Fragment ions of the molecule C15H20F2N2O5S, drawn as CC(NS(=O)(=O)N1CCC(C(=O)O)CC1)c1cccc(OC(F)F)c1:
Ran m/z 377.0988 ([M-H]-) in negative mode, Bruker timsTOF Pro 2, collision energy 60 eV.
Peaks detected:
Minor [<5%]: 247.146 | Moderate [5-30%]: 119.051 | Major [>30%]: 128.072 [C6H10NO2-]
CCS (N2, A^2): 175.3
